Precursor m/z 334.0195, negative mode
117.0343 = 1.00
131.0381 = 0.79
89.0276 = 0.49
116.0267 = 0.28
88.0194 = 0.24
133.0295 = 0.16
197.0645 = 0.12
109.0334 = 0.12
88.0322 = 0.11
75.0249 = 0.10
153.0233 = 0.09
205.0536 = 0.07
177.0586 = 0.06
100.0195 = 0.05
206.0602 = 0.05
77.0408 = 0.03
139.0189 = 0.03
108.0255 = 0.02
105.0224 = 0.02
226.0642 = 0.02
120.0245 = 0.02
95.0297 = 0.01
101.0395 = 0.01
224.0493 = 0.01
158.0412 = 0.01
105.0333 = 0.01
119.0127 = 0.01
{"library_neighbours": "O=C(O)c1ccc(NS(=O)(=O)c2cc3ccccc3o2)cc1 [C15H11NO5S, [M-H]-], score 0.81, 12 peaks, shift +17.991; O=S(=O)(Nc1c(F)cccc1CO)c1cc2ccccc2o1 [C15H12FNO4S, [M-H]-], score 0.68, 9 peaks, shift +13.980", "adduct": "[M-H]-", "neutral_mass": "335.0264", "formula": "C15H10FNO5S", "smiles": "O=C(O)c1ccc(NS(=O)(=O)c2cc3ccccc3o2)c(F)c1", "name": "4-(1-benzofuran-2-sulfonamido)-3-fluorobenzoic acid", "instrument": "Bruker timsTOF Pro 2", "collision_energy": "60 eV", "ccs": "172.7"}
